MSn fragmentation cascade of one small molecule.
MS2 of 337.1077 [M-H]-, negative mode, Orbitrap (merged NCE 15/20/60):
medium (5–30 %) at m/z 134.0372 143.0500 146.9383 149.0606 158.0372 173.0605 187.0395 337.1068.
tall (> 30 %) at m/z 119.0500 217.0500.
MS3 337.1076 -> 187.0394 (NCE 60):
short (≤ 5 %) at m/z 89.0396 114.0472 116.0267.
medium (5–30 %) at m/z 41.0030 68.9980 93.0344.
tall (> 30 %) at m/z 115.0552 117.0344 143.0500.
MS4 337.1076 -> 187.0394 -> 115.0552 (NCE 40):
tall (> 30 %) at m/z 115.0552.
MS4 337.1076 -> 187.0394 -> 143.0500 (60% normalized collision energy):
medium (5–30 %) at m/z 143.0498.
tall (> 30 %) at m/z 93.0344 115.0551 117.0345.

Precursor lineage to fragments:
C20H17O5- -(C9H10O2)-> C11H7O3- -(C2O3)-> C9H7-
C20H17O5- -(C9H10O2)-> C11H7O3- -(CO2)-> C10H7O-
Neutral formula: C20H18O5. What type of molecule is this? Phenylpropanoids and polyketides > Diarylheptanoids > Linear diarylheptanoids. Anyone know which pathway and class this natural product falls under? Shikimates and Phenylpropanoids / Diarylheptanoids. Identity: Demethoxycurcumin. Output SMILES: COc1cc(C=CC(=O)CC(=O)C=Cc2ccc(O)cc2)ccc1O.
